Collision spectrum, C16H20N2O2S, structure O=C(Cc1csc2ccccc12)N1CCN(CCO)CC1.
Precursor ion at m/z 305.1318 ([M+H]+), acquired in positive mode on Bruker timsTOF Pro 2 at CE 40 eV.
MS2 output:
147.027  100.0 = C9H7S+
131.119  52.3 = C6H15N2O+
88.076  13.0 = C4H10NO+
262.090  5.7 = C14H16NO2S+
129.103  4.8 = C6H13N2O+
113.108  4.0 = C6H13N2+
244.080  3.1 = C14H14NOS+
84.081  2.9 = C5H10N+
218.065  2.7 = C12H12NOS+
84.068  2.6 = C4H8N2+
70.066  2.6 = C4H8N+
175.022  2.2 = C10H7OS+
